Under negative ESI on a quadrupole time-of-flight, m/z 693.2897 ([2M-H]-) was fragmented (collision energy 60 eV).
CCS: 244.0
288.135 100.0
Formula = C17H21N3O5
Precursor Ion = C34H41N6O10-
Fragments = 288.135 C15H18N3O3-
Smiles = O=C(O)COc1ccc(C(=O)N2CCCC(N3CCNC3=O)C2)cc1
